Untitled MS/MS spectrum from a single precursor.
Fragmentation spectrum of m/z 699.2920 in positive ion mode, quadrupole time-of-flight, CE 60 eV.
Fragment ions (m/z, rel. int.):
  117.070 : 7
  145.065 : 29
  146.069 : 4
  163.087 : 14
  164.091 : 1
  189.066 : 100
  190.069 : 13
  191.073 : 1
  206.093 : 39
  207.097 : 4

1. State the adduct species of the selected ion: [2M+H]+
2. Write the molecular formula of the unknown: C20H19N3O3
3. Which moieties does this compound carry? amide; urea; benzene ring; furan
4. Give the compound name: N-[2-(1-benzofuran-2-yl)ethyl]-4-(2-oxoimidazolidin-1-yl)benzamide
5. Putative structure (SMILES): O=C(NCCc1cc2ccccc2o1)c1ccc(N2CCNC2=O)cc1
